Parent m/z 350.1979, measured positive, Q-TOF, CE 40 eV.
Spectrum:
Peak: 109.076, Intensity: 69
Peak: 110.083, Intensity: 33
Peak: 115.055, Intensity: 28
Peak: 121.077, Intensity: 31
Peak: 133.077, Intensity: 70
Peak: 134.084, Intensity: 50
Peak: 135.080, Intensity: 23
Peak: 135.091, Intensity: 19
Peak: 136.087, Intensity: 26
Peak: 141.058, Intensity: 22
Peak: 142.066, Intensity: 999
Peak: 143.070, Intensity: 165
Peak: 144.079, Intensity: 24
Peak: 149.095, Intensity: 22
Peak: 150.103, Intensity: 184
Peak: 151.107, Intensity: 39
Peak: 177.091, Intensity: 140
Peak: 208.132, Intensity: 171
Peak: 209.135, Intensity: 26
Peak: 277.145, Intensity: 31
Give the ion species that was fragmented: [M+H]+. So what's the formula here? C20H23N5O. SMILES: Cc1c(C2C(NCc3ccc4ncccc4c3)CC(=O)N2C)cnn1C. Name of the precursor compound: (4R,5S)-5-(1,5-dimethyl-1H-pyrazol-4-yl)-1-methyl-4-{[(quinolin-6-yl)methyl]amino}pyrrolidin-2-one.
